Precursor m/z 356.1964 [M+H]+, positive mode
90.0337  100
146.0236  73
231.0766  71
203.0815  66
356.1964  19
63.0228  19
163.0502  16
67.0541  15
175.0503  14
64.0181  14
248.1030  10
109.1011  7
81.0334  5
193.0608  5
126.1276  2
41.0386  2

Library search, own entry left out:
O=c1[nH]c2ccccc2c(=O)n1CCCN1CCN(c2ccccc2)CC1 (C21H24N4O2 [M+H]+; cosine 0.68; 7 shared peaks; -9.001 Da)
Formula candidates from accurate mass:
C12H29N5O5S (+0.5 ppm), C15H26ClN7O (+1.1 ppm), C20H25N3O3 (-1.3 ppm), C15H25F4N3O2 (+2.3 ppm), C13H30FN5OS2 (+4.3 ppm); 21 CHNOPSFCl formulas within 5 ppm
Empirical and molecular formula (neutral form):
C20H25N3O3
Elucidated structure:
O=C(CCCn1c(=O)[nH]c2ccccc2c1=O)NCCC1=CCCCC1
Instrument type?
Orbitrap ID-X, MSn scans merged into one pseudo-MS2
Which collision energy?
NCE 20/30/40/60 merged
